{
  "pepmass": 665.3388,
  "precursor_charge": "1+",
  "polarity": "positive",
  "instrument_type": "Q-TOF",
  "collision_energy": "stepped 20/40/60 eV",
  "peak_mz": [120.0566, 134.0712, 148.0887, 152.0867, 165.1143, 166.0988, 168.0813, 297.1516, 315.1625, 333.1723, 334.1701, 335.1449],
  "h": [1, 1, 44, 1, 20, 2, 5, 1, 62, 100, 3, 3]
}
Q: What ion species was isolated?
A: [2M+H]+
Q: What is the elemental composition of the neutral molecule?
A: C17H21FN4O2
Q: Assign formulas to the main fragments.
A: 333.1723 C17H22FN4O2+; 168.0813 C12H10N+
Q: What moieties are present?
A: amide, alcohol, benzene ring, aryl fluoride
Q: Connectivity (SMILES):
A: Cc1ccc(F)c(CC(=O)NCC2CC(c3nnc[nH]3)CC2O)c1
